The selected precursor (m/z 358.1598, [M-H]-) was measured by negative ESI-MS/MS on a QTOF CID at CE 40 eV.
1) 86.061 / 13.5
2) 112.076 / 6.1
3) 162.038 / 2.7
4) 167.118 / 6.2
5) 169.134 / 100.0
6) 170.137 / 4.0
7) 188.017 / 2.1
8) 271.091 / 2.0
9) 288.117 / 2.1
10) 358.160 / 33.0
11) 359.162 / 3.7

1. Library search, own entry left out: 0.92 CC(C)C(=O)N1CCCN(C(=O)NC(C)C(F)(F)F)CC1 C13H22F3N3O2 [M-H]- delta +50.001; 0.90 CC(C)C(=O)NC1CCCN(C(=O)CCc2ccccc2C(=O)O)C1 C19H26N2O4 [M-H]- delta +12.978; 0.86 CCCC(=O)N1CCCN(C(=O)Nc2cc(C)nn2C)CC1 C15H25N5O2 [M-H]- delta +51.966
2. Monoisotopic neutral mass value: 359.1667
3. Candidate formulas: C11H27ClFN7OS (+0.1 ppm), C19H25N3O2S (+0.9 ppm), C14H25F4N3OS (+4.5 ppm), C11H30ClN7S2 (-6.1 ppm), C11H26FN5O5S (+8.9 ppm); 65 CHNOPSFCl formulas within 10 ppm
4. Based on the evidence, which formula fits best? C19H25N3O2S
5. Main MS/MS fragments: 169.134 C9H17N2O-, 167.118 C9H15N2O-, 112.076 C6H10NO-, 86.061 C4H8NO-
6. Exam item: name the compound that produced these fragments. 2-methyl-N-{1-[4-(5-methylthiophen-2-yl)-1H-pyrrole-3-carbonyl]piperidin-4-yl}propanamide
7. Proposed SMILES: Cc1ccc(-c2c[nH]cc2C(=O)N2CCC(NC(=O)C(C)C)CC2)s1
